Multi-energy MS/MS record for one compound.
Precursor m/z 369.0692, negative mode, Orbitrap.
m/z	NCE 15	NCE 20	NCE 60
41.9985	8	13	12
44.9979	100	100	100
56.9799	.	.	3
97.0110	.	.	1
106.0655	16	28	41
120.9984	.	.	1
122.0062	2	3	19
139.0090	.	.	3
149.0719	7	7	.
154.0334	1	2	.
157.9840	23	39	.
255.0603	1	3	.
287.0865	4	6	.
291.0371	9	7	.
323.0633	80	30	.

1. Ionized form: [M+HCOO]-
2. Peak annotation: 323.0633 C15H16ClN2O2S-, 157.9840 C6H5ClNS-, 106.0655 C7H8N-, 41.9985 CNO-
3. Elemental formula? C15H17ClN2O2S
4. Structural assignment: COC(CNC(=O)Nc1ccccc1C)c1ccc(Cl)s1
